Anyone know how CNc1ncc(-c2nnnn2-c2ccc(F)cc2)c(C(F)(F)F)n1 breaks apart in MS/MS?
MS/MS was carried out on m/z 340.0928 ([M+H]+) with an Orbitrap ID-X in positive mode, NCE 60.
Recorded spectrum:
[(83.029,12) | (113.039,34) | (123.035,47) | (216.037,17) | (224.043,15) | (225.057,17) | (236.043,16) | (243.048,14) | (244.055,19) | (245.063,26) | (272.074,18) | (297.076,100)]
